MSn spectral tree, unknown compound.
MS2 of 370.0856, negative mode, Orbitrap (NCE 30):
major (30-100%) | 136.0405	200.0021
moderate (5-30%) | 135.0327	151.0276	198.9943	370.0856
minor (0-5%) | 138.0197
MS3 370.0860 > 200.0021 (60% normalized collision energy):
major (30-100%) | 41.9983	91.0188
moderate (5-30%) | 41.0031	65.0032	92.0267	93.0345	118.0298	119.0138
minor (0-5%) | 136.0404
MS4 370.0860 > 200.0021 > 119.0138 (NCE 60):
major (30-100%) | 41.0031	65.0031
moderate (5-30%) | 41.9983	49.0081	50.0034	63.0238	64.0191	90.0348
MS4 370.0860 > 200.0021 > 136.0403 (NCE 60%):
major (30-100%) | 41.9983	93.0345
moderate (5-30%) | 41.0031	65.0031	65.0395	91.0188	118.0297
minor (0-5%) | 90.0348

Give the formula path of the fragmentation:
C18H16N3O4S- -(C11H10N2)-> C7H6NO4S- -(H3NO2S)-> C7H3O2-
C18H16N3O4S- -(C11H10N2)-> C7H6NO4S- -(O2S)-> C7H6NO2-
ADDUCT	[M-H]-
FORMULA	C18H17N3O4S
NAME	CD73-IN-1
SMILES	NC(=O)c1cc(S(=O)(=O)Nc2ccc3cc(C4CC4)[nH]c3c2)ccc1O
